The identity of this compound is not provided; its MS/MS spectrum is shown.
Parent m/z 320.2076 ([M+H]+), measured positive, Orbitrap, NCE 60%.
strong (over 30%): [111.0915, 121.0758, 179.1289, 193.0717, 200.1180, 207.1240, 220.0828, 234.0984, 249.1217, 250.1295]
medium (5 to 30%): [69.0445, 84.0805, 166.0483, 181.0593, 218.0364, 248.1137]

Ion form [M+H]+; neutral M computed as 320.2076 - 1.0073 = 319.2003.
The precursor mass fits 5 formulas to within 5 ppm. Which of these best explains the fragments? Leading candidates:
C16H33NOS2 -0.1 ppm, 65%
C11H26ClN9 +1.1 ppm, 44%
C16H25N5O2 -1.6 ppm, 97%
C11H25F4N5O +2.5 ppm, 5%
C15H29NO6 +2.6 ppm, 4%
The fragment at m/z 179.1289 argues against C16H33NOS2, since only C16H25N5O2 gives a fit, namely C9H15N4+.
Going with C16H25N5O2 here - most fragments fit it, -1.6 ppm off, RDBE 7.
How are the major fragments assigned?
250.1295 C11H16N5O2+, loss of C5H10
249.1217 C11H15N5O2+, loss of C5H11
220.0828 C9H10N5O2+, loss of C7H16
207.1240 C10H15N4O+, loss of C6H11NO
179.1289 C9H15N4+, loss of C7H11NO2
Rough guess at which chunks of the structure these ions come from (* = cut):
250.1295 *n1c(N2CCCCC2)nc2c1c(=O)[nH]c(=O)n2C
249.1217 *n1c(N2CCCCC2)nc2c1c(=O)[nH]c(=O)n2C
Hit: 3-methyl-7-pentyl-8-piperidin-1-ylpurine-2,6-dione, C16H25N5O2, n1(CCCCC)c(N2CCCCC2)nc2c1c(=O)[nH]c(=O)n2C
